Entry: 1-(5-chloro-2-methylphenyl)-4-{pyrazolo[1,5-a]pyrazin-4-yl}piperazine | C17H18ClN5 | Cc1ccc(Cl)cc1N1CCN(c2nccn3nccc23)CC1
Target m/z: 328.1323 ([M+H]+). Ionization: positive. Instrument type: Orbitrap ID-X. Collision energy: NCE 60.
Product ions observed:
strong (>30%): 161.0820
medium (5-30%): 107.0602 117.0572 118.0650 132.0555 133.0885 134.0711 136.0504 168.0574 187.0977
weak (<5%): 93.0445 132.0806
